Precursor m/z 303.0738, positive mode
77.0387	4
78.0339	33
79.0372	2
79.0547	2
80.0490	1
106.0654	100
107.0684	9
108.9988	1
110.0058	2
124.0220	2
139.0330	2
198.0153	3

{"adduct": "[M+H]+", "neutral_mass": "302.0660", "candidate_formulas": "C14H14N4S2 (+1.8 ppm), C12H21Cl2FOS (-3.0 ppm), C13H18O4S2 (+6.2 ppm), C16H12F2N2S (-8.0 ppm); 64 CHNOPSFCl formulas within 10 ppm", "formula": "C14H14N4S2", "smiles": "Cn1c(SCCc2ccccn2)nnc1-c1cccs1", "instrument": "Bruker timsTOF Pro 2", "collision_energy": "60 eV", "ccs": "167.8"}
